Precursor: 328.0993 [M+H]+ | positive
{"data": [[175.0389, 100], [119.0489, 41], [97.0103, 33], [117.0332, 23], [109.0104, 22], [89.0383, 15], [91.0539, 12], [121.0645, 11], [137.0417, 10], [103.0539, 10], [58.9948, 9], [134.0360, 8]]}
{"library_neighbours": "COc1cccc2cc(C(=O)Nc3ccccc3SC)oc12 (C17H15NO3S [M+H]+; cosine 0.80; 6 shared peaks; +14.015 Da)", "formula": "C18H17NO3S", "fragments": "175.0389 C10H7O3+, 119.0489 C8H7O+, 117.0332 C8H5O+, 109.0104 C6H5S+, 97.0103 C5H5S+", "rdbe": "11", "smiles": "c1ccc2cc(C(=O)NCC3(c4ccsc4)CC3)oc2c1OC", "instrument": "Orbitrap ID-X", "collision_energy": "NCE 60%"}
